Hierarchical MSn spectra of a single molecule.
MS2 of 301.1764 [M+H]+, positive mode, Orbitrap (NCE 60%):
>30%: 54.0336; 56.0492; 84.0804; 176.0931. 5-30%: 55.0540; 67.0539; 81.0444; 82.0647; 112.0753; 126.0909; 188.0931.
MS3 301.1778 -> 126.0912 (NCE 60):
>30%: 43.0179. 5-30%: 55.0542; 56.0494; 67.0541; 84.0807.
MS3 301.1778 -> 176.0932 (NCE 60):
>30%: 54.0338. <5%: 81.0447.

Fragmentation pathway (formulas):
C15H21N6O+ -(C8H9N5)-> C7H12NO+
C15H21N6O+ -(C7H11NO)-> C8H10N5+
{"formula": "C15H20N6O", "smiles": "CC(=O)N1CCC(Nc2ccc3nnc(C4CC4)n3n2)CC1"}
